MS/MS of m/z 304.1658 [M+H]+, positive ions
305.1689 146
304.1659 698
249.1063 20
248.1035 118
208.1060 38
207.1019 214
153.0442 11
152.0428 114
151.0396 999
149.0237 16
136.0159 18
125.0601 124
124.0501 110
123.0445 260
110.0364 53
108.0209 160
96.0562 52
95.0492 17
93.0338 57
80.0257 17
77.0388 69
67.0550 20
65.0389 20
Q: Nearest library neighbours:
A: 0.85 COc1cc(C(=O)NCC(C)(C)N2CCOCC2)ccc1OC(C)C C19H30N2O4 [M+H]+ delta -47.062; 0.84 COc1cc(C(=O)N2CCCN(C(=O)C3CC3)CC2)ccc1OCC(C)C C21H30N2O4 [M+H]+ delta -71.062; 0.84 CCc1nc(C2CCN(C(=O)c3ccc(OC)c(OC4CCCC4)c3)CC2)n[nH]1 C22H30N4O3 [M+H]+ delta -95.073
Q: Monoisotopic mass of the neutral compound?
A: 303.1583
Q: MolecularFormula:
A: C16H21N3O3
Q: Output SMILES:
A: c1(OC)cc(C(=O)Nc2cnn(C)c2)ccc1OCC(C)C
Q: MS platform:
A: Bruker timsTOF Pro 2
Q: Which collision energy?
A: stepped 20/40/60 eV
Q: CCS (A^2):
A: 181.3
